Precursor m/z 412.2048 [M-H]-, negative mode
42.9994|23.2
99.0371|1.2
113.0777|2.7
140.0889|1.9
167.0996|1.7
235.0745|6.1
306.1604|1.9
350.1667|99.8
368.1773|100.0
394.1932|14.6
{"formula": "C21H28BN3O5", "fragments": "394.1932 C21H25BN3O4-, 368.1773 C19H23BN3O4-, 350.1667 C19H21BN3O3-, 42.9994 BO2-", "class": "Amino acids, peptides, and analogues", "smiles": "c1ccc(C(=O)NC(C(=O)NC(CC(C)C)B(O)O)C(C)O)nc1-c1ccccc1", "name": "Delanzomib", "instrument": "Orbitrap ID-X, MSn scans merged into one pseudo-MS2", "collision_energy": "stepped or merged NCE 15/20/40/60"}
